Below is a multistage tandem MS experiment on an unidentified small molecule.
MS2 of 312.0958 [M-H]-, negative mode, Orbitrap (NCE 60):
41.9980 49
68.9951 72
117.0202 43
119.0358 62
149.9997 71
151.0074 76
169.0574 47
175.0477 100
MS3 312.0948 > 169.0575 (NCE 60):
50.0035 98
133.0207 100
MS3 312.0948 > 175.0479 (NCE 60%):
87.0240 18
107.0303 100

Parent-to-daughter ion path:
C14H13F3N3O2- -(C6H6FNO2)-> C8H7F2N2-
C14H13F3N3O2- -(C7H7NO2)-> C7H6F3N2-
Question: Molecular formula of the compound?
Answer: C14H14F3N3O2
Question: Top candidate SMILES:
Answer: C1CC1c1cc(C(F)(F)F)nn1CC(=O)NCc1ccco1
